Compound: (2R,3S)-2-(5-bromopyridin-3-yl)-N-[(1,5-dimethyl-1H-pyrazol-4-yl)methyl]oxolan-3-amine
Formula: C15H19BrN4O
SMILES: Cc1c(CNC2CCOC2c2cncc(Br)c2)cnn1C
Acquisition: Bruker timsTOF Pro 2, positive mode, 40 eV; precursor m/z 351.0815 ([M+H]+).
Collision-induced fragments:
109.0763, 100 <C6H9N2+> | 187.9709, 32 <C6H7BrNO+> | 97.0766, 7 <C5H9N2+> | 228.0020, 5 <C9H11BrNO+> | 169.9610, 2 <C6H5BrN+>
